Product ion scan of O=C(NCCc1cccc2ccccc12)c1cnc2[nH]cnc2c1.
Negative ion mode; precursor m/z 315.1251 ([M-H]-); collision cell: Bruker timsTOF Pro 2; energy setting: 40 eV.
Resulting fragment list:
| m/z | rel. int. |
|---|---|
| 117.0336 | 165 |
| 118.0415 | 111 |
| 143.0367 | 46 |
| 145.0284 | 31 |
| 161.0474 | 221 |
| 173.0471 | 999 |
| 315.1252 | 124 |
CCS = 182.2
